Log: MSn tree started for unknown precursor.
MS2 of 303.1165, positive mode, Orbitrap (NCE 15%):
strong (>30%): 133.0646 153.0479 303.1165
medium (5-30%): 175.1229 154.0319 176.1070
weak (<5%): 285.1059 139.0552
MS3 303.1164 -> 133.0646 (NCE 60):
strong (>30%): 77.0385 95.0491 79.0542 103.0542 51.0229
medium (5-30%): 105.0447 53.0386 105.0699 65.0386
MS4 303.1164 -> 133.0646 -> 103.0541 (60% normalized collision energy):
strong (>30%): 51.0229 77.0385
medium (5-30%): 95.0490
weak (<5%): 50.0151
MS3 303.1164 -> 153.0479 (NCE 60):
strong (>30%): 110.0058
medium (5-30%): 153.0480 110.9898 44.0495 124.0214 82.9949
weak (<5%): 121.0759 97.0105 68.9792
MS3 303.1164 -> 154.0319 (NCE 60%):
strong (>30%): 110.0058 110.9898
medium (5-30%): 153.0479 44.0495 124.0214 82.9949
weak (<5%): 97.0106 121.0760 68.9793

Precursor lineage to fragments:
C16H19N2O2S+ -(C7H10N2OS)-> C9H9O+ -(CH2O)-> C8H7+
C16H19N2O2S+ -(C9H10O2)-> C7H9N2S+
C16H19N2O2S+ -(C9H11NO)-> C7H8NOS+
{"adduct": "[M+H]+", "formula": "C16H18N2O2S", "smiles": "Cc1ccc(C(=O)NCCNC(=O)c2cccs2)cc1C", "name": "N-(2-{[(3,4-dimethylphenyl)carbonyl]amino}ethyl)thiophene-2-carboxamide"}
